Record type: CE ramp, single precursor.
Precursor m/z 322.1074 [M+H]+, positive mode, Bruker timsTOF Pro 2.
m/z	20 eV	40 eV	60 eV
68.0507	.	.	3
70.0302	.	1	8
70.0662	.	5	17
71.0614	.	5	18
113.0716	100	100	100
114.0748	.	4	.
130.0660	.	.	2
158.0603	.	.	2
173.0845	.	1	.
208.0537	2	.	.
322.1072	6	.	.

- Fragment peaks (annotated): 113.0716 C5H9N2O+; 71.0614 C3H7N2+; 70.0662 C4H8N+
- Formula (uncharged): C14H16ClN5O2
- Identify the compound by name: 1-{2-[4-(2-chloro-4-methoxyphenyl)-1H-1,2,3-triazol-1-yl]ethyl}imidazolidin-2-one
- Give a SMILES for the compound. COc1ccc(-c2cn(CCN3CCNC3=O)nn2)c(Cl)c1
